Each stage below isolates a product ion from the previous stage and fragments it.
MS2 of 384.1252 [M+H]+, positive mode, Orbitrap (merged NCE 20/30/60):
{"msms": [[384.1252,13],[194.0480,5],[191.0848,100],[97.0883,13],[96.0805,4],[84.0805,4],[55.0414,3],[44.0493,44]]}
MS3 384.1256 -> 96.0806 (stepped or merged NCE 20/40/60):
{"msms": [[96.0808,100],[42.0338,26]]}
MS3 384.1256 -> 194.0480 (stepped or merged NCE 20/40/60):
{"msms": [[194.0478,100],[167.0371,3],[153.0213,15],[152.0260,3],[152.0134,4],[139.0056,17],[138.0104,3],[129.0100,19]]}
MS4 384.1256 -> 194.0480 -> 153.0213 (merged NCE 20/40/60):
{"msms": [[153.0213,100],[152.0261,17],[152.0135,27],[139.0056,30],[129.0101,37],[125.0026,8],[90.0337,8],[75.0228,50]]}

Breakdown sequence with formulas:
C16H23ClN5O2S+ -(C10H13ClN4O2S)-> C6H10N+
C16H23ClN5O2S+ -(C7H14N2O2S)-> C9H9ClN3+ -(C2H3N)-> C7H6ClN2+
Formula	C16H22ClN5O2S
Smiles	CNS(=O)(=O)C1CCN(Cc2nnc(-c3ccc(Cl)cc3)n2C)CC1
